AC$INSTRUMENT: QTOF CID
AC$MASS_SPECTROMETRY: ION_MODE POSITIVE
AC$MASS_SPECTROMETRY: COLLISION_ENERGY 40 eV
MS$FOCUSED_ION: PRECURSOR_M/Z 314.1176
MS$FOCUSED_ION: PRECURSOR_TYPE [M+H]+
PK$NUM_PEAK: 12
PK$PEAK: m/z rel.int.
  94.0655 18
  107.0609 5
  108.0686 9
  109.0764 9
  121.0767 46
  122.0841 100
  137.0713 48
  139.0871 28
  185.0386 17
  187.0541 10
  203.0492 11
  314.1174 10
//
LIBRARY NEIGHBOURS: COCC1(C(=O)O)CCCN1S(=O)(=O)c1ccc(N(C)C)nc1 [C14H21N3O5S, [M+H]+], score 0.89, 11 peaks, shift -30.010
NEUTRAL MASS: 313.1096
FORMULA: C13H19N3O4S
FRAGMENTS: 187.0541 C7H11N2O2S+, 185.0386 C7H9N2O2S+, 122.0841 C7H10N2+, 121.0767 C7H9N2+, 109.0764 C6H9N2+, 108.0686 C6H8N2+, 107.0609 C6H7N2+, 94.0655 C6H8N+
SMILES: CN(C)c1ccc(S(=O)(=O)N2CCCCC2C(=O)O)cn1
